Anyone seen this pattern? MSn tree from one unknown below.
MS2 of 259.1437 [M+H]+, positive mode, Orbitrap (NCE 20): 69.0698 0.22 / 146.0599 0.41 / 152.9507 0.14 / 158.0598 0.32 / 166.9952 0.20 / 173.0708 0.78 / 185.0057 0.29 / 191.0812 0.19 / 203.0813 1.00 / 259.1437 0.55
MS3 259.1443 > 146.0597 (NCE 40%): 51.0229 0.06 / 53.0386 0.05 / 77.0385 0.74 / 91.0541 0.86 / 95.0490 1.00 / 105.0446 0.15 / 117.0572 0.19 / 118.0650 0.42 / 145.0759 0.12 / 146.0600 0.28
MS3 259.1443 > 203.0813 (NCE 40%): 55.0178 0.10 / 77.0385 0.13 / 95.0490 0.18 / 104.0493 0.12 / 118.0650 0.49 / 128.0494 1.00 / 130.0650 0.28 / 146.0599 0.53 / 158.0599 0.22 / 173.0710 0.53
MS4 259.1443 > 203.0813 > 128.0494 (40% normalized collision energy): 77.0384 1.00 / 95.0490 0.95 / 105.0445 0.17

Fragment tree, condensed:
C15H19N2O2+ -(C6H11NO)-> C9H8NO+
C15H19N2O2+ -(C4H8)-> C11H11N2O2+ -(C2H5NO2)-> C9H6N+
FORMULA	C15H18N2O2
SMILES	C=C(C)CCNC(=O)C1CC(c2ccccc2)=NO1
